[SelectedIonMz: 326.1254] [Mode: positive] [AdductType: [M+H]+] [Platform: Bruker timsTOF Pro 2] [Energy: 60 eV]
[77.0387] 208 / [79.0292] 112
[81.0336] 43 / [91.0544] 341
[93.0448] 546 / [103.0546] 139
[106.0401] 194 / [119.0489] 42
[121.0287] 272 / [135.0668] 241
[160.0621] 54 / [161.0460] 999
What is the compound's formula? C16H15N5O3. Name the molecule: N-[(2,3-dihydro-1,4-benzodioxin-2-yl)methyl]-7-methyl-[1,2,4]triazolo[1,5-a]pyrimidine-2-carboxamide. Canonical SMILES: Cc1ccnc2nc(C(=O)NCC3COc4ccccc4O3)nn12.
